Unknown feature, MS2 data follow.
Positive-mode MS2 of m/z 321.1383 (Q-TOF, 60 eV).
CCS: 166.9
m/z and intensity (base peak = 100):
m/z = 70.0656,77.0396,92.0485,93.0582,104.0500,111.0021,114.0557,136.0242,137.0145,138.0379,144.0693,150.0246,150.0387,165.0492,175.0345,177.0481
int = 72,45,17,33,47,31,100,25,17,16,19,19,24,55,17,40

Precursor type [M+H]+; M(neutral) = 321.1383 - 1.0073 = 320.1310 Da.
10 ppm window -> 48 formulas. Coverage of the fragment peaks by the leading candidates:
C15H20N4O2S +1.0 ppm, 93%
C12H21FN4O3S -2.5 ppm, 90%
C13H25N2O3PS -4.1 ppm, 89%
C15H20N4O2S explains the most fragment signal, so it is taken as the formula (+1.0 ppm, 8 rings plus double bonds).
Fragment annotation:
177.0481 C9H9N2S+, loss of C6H12N2O2
175.0345 C9H7N2S+, loss of C6H14N2O2
165.0492 C8H9N2S+, loss of C7H12N2O2
150.0246 C7H6N2S+, loss of C8H15N2O2
114.0557 C5H8NO2+, loss of C10H13N3S
93.0582 C6H7N+, loss of C9H14N3O2S
70.0656 C4H8N+, loss of C11H13N3O2S
Substructure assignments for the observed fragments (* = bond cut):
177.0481 *Cc1c(C2CC2)nc2sccn12
175.0345 *Cc1c(C2CC2)nc2sccn12
165.0492 *c1c(C2CC2)nc2sccn12
114.0557 *CCN1CCOC1=O
Top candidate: 3-{2-[({6-cyclopropylimidazo[2,1-b][1,3]thiazol-5-yl}methyl)(methyl)amino]ethyl}-1,3-oxazolidin-2-one, C15H20N4O2S, SMILES CN(CCN1CCOC1=O)Cc1c(C2CC2)nc2sccn12
